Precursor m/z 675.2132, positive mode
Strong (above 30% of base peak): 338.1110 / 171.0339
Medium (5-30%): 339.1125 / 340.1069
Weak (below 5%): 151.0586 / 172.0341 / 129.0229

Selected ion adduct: [2M+H]+. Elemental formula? C14H19N5OS2. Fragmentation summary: 171.0339 C5H7N4OS+, 151.0586 C9H11S+. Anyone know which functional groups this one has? amide, thioether, thiophene. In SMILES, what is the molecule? c1csc2c1C(CC)N(C(=O)CSc1nnc(N)n1C)CC2. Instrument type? Bruker timsTOF Pro 2. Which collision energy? stepped 20/40/60 eV. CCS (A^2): 243.8.
